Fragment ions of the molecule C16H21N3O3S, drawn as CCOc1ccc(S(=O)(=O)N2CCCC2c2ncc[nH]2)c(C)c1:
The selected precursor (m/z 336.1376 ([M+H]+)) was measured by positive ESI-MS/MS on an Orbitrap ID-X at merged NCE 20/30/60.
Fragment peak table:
69.0444 15 C3H5N2+
79.0539 19 C6H7+
91.0540 5 C7H7+
95.0489 9
107.0488 100 C7H7O+
109.0519 6
121.0757 11 C7H9N2+
123.0438 17
151.0750 7
153.0907 10
199.0422 74 C9H11O3S+
200.0486 8 C7H10N3O2S+
205.1462 6
267.0798 6
268.1005 11 C13H18NO3S+
336.1378 97 C16H22N3O3S+
